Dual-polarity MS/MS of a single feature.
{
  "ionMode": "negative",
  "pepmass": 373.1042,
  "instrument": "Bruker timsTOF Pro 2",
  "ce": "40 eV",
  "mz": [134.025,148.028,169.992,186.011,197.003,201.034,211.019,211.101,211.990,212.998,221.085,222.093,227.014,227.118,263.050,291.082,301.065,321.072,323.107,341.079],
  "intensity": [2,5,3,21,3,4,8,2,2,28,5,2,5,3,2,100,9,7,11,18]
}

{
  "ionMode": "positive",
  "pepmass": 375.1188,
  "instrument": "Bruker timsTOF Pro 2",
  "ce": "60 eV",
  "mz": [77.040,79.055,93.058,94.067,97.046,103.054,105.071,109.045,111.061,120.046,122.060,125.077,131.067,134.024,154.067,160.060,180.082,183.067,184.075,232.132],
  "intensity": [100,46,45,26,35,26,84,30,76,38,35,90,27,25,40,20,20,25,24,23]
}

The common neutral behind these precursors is 374.1115 from 373.1042 as [M-H]-; 374.1115 from 375.1188 as [M+H]+.
formula	C16H20F2N2O4S
fragments	from the [M+H]+ precursor, 154.067 C8H9FNO+, 131.067 C7H9F2+, 122.060 C7H8NO+, 109.045 C7H6F+, 79.055 C6H7+
smiles	COc1ccc(S(N)(=O)=O)cc1NC(=O)CC12CCCCC1C2(F)F
